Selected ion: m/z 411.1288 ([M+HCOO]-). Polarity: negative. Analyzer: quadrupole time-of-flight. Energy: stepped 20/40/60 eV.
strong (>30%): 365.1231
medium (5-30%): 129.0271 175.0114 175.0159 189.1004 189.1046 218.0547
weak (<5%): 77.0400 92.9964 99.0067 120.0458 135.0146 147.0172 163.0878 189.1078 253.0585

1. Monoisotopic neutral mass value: 366.1304
2. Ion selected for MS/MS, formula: C18H18F3N4O4-
3. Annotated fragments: 365.1231 C17H16F3N4O2-, 218.0547 C8H7F3N3O-, 129.0271 C5H3F2N2-
4. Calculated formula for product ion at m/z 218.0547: C8H7F3N3O-
5. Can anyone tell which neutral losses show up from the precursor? CH2O2 (formic acid from the adduct) to 365.1231
6. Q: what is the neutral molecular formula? C17H17F3N4O2
7. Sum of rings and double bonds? 10
8. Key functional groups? amide, benzene ring, piperazine, pyrazole, trifluoromethyl
9. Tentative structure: O=C(Cn1ccc(C(F)(F)F)n1)N1CCN(C(=O)c2ccccc2)CC1
